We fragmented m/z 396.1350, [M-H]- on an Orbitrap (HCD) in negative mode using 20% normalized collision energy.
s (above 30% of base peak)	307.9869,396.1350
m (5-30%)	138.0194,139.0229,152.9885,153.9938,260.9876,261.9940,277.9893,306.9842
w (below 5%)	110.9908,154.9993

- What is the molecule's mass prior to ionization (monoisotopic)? 397.1438
- Candidate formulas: C17H29Cl2NO5 (0.0 ppm), C22H21F2N3S (-0.4 ppm), C12H19F4N9S (+0.6 ppm), C21H20FN3O4 (-3.8 ppm); 63 CHNOPSFCl formulas within 5 ppm
- Chemical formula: C21H20FN3O4
- Chemical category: Organoheterocyclic compounds > Piperidines > Benzylpiperidines
- Compound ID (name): Radiprodil
- In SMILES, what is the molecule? O=C(Nc1ccc2[nH]c(=O)oc2c1)C(=O)N1CCC(Cc2ccc(F)cc2)CC1
